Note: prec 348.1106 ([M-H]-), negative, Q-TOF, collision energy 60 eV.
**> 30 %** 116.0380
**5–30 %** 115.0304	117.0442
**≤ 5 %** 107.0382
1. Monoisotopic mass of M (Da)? 349.1175
2. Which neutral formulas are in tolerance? C18H15N5O3 (+1.1 ppm), C11H21ClN7O2P (-1.2 ppm), C13H23F4NOS2 (+6.2 ppm), C13H21F2N5S2 (-7.9 ppm), C11H24FNO8S (-8.0 ppm); 77 CHNOPSFCl formulas within 10 ppm
3. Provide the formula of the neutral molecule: C18H15N5O3
4. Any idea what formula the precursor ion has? C18H14N5O3-
5. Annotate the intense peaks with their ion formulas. 116.0380 C7H4N2-; 115.0304 C7H3N2-
6. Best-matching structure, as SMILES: Cc1nnc(COc2ccc(NC(=O)c3ccc4[nH]cnc4c3)cc2)o1
